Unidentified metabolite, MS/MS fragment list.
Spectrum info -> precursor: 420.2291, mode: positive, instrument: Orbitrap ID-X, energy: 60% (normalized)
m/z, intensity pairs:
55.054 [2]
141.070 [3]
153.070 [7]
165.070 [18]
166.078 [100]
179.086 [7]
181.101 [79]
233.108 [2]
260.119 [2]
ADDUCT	[M+H]+
FORMULA	C25H29N3O3
SMILES	COc1nc(OCc2cccc(-c3ccccc3)c2C)ccc1CNCCNC(C)=O
